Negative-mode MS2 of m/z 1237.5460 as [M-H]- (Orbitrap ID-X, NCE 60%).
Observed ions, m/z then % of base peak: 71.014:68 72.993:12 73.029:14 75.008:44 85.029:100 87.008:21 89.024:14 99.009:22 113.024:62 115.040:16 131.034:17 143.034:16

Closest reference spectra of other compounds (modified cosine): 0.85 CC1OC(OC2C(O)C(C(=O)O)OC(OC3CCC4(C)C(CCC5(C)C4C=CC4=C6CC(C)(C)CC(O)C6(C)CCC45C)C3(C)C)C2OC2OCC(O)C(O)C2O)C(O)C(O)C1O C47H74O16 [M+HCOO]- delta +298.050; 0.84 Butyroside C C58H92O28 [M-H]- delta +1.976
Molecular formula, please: C57H90O29
Q: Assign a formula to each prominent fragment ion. 113.024 C5H5O3-, 85.029 C4H5O2-, 71.014 C3H3O2-
What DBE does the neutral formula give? 13
Annotation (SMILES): CC1OC(OC2C(OC(=O)C34CCC(C)(C)CC3C3=CCC5C6(C)CC(O)C(OC7OC(C(=O)O)C(O)C(O)C7O)C(C)(CO)C6C(O)CC5(C)C3(C)CC4O)OC(CO)C2O)C(O)C(O)C1OC1OCC(O)C(OC2OCC(O)(CO)C2O)C1O
